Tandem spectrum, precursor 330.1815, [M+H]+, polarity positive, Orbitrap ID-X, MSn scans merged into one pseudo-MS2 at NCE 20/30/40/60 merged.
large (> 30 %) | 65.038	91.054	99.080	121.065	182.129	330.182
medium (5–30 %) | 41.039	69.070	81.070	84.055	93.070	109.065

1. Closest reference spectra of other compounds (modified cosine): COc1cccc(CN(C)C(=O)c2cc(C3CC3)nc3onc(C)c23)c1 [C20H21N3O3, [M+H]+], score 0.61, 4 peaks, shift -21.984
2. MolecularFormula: C18H23N3O3
3. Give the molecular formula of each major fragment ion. 182.129 C9H16N3O+, 121.065 C8H9O+, 99.080 C6H11O+, 91.054 C7H7+, 81.070 C6H9+, 69.070 C5H9+, 65.038 C5H5+, 41.039 C3H5+
4. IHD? 9
5. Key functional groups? amide; methoxy; benzene ring; pyrazole
6. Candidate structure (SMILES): COc1ccccc1CC(=O)Nc1cnn(CC2CCOCC2)c1
